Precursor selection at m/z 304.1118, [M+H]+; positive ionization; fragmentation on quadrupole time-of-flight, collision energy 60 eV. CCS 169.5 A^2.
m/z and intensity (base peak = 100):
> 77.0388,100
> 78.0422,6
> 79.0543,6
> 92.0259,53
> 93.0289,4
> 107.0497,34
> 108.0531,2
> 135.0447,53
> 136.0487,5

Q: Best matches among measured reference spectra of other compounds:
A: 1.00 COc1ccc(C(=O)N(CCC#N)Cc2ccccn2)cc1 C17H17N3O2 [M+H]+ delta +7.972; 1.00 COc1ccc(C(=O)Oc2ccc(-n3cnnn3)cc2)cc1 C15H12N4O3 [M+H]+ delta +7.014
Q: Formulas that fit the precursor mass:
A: C15H17N3O2S (+1.2 ppm), C7H16ClF2N7O2 (+7.6 ppm), C11H23ClFNO3S (-8.6 ppm); 45 CHNOPSFCl formulas within 10 ppm
Q: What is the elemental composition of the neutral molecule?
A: C15H17N3O2S
Q: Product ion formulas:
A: 135.0447 C8H7O2+, 107.0497 C7H7O+, 79.0543 C6H7+, 77.0388 C6H5+
Q: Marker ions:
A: 135.0447 = methylenedioxybenzyl or methoxybenzoyl; 77.0388 = phenyl
Q: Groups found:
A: amide, methoxy, benzene ring, piperazine, thiazole
Q: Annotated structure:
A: O=C(c1ccc(OC)cc1)N1CCN(c2nccs2)CC1
